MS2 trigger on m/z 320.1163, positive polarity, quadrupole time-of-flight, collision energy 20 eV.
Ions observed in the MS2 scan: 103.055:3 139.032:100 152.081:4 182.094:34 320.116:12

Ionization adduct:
[M+H]+
Give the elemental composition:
C16H18ClN3O2
Main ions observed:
152.081 C7H10N3O+; 139.032 C8H8Cl+
Which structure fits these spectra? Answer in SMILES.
CC(NC(=O)Cn1cc2c(n1)CCOC2)c1ccc(Cl)cc1
Title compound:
N-[1-(4-chlorophenyl)ethyl]-2-{2H,4H,6H,7H-pyrano[4,3-c]pyrazol-2-yl}acetamide
